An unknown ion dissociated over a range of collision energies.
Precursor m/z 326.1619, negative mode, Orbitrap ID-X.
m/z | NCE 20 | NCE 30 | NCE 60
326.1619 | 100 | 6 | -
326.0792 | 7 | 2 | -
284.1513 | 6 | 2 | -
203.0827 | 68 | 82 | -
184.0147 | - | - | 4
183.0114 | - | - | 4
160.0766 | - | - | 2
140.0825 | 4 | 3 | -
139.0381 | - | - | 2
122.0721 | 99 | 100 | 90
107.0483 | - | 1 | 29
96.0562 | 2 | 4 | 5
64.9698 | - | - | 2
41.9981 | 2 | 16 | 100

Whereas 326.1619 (C17H20N5O2-) is the most intense fragment under gentle conditions, 41.9981 (CNO-) prevails under harsh ones.
Ion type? [M-H]-. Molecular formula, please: C17H21N5O2. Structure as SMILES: CCc1nc(C(C)NC(=O)c2ccc3c(c2)CCN3C(C)=O)n[nH]1.
